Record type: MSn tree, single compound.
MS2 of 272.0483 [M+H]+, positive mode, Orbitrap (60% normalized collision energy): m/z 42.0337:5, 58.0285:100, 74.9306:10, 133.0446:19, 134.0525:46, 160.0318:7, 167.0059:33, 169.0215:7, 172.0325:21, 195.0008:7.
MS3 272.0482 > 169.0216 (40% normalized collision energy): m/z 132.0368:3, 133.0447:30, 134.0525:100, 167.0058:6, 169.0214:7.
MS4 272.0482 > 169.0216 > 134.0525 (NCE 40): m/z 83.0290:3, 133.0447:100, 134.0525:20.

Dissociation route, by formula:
C12H12ClFNO3+ -(C3H5NO3)-> C9H7ClF+ -(Cl)-> C9H7F+
1. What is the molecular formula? C12H11ClFNO3
2. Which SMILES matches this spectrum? CN1C(=O)CC(C(=O)O)C1c1ccc(Cl)c(F)c1
